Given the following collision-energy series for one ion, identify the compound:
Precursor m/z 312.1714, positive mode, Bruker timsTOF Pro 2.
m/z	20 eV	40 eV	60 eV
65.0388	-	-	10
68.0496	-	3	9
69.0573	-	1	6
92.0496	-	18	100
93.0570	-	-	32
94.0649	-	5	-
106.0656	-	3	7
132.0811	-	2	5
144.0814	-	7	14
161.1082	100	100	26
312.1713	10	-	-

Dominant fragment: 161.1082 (C10H13N2+) at low energy, 92.0496 (C6H6N+) at high energy.
ADDUCT: [M+H]+
FRAGMENTS: 161.1082 C10H13N2+, 144.0814 C10H10N+, 93.0570 C6H7N+, 92.0496 C6H6N+
FORMULA: C18H21N3O2
SMILES: COc1ccc(NC(=O)C2CCCN2Cc2ccccn2)cc1
